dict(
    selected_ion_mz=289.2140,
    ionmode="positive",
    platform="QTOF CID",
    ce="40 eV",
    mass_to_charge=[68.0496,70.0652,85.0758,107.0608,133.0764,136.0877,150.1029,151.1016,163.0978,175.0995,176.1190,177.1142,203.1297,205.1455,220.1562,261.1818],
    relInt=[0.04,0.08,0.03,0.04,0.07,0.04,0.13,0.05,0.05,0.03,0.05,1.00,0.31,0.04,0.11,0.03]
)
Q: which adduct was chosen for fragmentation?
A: [M+H]+
Q: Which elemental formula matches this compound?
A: C15H24N6
Q: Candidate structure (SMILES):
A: C1CC1Nc1cc(N2CCN(C3CCNC3)CC2)ncn1
